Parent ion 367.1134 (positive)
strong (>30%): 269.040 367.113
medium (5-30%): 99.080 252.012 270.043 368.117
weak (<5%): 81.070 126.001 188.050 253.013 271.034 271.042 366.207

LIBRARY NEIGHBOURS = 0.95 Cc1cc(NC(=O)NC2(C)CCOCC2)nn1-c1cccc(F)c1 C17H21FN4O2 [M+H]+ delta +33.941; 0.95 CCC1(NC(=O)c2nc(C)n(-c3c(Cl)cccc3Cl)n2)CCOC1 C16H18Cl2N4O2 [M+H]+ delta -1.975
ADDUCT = [M+H]+
CANDIDATE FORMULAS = C17H22N2O3S2 (-2.9 ppm), C17H19FN2O4S (+3.2 ppm), C14H23O9P (-5.0 ppm); 132 CHNOPSFCl formulas within 10 ppm
FORMULA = C17H19FN2O4S
SMILES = CC1(NS(=O)(=O)c2cccnc2Oc2ccc(F)cc2)CCOCC1
INSTRUMENT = Bruker timsTOF Pro 2
COLLISION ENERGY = 20 eV
CCS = 184.7
